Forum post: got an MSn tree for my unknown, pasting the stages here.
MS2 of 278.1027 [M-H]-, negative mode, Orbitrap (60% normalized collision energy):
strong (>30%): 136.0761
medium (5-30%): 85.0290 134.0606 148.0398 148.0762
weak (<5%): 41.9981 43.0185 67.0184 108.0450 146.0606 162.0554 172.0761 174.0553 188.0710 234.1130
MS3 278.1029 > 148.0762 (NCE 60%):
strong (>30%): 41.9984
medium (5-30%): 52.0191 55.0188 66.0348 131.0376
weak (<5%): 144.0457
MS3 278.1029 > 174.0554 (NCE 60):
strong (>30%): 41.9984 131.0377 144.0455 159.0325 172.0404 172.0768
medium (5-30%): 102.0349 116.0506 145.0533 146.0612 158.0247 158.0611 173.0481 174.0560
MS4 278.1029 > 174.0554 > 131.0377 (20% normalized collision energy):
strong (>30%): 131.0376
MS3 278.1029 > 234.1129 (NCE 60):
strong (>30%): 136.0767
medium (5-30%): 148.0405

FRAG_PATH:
C14H16NO5- -(C5H6O4)-> C9H10NO-
C14H16NO5- -(C4H8O3)-> C10H8NO2- -(C2H3O)-> C8H5NO-
C14H16NO5- -(CO2)-> C13H16NO3-
formula	C14H17NO5
smiles	Cc1ccc(NC(=O)C2CCC(C(=O)O)O2)c(C)c1O
